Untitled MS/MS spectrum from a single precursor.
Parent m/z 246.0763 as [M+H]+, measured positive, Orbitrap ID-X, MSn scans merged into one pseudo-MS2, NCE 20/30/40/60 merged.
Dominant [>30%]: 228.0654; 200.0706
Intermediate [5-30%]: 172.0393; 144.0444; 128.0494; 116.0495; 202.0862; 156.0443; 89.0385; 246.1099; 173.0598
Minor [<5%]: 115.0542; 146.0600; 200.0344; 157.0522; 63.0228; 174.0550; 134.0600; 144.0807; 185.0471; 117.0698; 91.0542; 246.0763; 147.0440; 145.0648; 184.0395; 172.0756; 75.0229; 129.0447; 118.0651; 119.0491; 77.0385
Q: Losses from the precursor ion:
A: H2O (water) to 228.0654; CH2O2 (formic acid (or H2O + CO)) to 200.0706
Q: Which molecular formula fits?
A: C13H11NO4
Q: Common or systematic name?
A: 4-(2,3-dihydro-1,4-benzodioxin-6-yl)-1H-pyrrole-3-carboxylic acid
Q: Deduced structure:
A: O=C(O)c1c[nH]cc1-c1ccc2c(c1)OCCO2
